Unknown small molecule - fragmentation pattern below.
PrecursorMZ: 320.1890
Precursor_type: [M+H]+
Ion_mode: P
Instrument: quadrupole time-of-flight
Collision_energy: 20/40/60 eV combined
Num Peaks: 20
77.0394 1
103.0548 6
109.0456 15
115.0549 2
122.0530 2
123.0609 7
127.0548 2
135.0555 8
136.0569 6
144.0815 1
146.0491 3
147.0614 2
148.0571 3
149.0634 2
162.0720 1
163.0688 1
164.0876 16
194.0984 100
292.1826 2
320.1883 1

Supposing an [M+H]+ ion, M works out to 320.1890 - 1.0073 = 319.1817 Da.
The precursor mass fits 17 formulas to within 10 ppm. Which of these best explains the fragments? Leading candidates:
C13H23F2N5O2 -0.8 ppm, 18%
C16H22FN5O +2.8 ppm, 100%
C19H21N5 +6.4 ppm, 67%
C11H25N7O2S +8.4 ppm, 76%
The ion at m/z 109.0456 discriminates the candidates: C16H22FN5O gives C7H6F+, while C11H25N7O2S offers no subformula.
Final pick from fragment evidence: C16H22FN5O, at +2.8 ppm, RDBE 8.
Fragment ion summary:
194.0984 C11H13FNO+, loss of C5H10N4
164.0876 C10H11FN+, loss of C6H12N4O
148.0571 C9H7FN+, loss of C7H16N4O
136.0569 C8H7FN+, loss of C8H16N4O
123.0609 C8H8F+, loss of C8H15N5O
109.0456 C7H6F+, loss of C9H17N5O; fluorobenzyl
Rough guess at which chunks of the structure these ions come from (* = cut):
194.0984 *CN1CCOC(c2ccc(F)cc2)C1
123.0609 *CC(*)c1ccc(F)cc1
109.0456 *C(*)c1ccc(F)cc1
Solution: 4-[(1-butyl-1H-1,2,3,4-tetrazol-5-yl)methyl]-2-(4-fluorophenyl)morpholine (C16H22FN5O), SMILES CCCCn1nnnc1CN1CCOC(c2ccc(F)cc2)C1.
